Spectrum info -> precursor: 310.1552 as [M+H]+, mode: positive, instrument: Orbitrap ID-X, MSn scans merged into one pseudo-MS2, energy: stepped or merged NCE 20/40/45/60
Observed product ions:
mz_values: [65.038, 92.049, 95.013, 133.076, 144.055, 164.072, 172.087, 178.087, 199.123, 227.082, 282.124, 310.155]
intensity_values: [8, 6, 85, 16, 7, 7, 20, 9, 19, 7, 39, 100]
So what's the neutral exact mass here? 309.1477. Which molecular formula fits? C18H19N3O2. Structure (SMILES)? CCOc1ccc(C=Nc2nc3ccccc3n2CC)c(O)c1. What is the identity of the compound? 5-ethoxy-2-{[(1-ethyl-1H-benzimidazol-2-yl)imino]methyl}phenol.
